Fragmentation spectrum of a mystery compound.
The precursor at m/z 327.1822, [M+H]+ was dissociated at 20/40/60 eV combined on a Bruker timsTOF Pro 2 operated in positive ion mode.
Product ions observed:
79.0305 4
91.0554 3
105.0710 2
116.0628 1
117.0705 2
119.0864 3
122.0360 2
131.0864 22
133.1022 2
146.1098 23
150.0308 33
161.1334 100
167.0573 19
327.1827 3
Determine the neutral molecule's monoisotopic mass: 326.1743
What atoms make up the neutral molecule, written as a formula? C18H22N4O2
Predicted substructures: amide; benzene ring
Annotated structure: CC(NC(=O)c1nccnc1C(N)=O)c1ccc(C(C)(C)C)cc1
